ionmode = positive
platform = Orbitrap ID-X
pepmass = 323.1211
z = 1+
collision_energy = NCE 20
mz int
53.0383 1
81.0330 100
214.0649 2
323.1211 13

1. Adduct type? [M+H]+
2. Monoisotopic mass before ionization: 322.1140
3. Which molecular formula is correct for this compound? C19H18N2OS
4. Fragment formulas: 81.0330 C5H5O+
5. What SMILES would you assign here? S=c1nc(-c2ccccc2)n(Cc2ccco2)c2c1CCCC2
